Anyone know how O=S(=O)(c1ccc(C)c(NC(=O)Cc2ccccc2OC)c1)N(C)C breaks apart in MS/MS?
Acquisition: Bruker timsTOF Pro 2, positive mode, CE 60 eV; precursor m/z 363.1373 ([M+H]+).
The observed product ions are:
91.0547, 100 (C7H7+) | 120.0813, 15 (C8H10N+) | 121.0655, 27 (C8H9O+) | 168.0811, 21 | 180.0815, 26 |
196.0766, 37 | 210.0923, 17 (C14H12NO+) | 211.0994, 15
Ion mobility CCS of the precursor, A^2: 188.2
